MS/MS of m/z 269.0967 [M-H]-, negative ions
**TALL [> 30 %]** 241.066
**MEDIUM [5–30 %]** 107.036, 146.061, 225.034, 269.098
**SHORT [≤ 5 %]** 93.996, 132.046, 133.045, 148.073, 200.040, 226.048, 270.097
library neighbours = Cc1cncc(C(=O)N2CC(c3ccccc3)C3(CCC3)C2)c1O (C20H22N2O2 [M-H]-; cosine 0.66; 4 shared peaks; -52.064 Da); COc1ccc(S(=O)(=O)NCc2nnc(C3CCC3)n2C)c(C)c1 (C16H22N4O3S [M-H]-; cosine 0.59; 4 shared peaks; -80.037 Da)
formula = C12H18N2O3S
smiles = CNS(=O)(=O)c1ccc(NC2CCC2)cc1OC
instrument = Bruker timsTOF Pro 2
collision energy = 20/40/60 eV combined
ccs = 162.6
